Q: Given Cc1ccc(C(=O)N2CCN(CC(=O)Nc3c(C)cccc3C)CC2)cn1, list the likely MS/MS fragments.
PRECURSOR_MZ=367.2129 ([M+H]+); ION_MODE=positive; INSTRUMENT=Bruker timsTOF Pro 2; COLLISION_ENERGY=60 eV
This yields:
mz,intensity,formula
65.0390,8,C5H5+
92.0499,100,C6H6N+
97.0763,2,C5H9N2+
99.0916,4,C5H11N2+
120.0448,83,C7H6NO+
122.0604,4,C7H8NO+
163.0871,3,C9H11N2O+
189.1016,2,C11H13N2O+
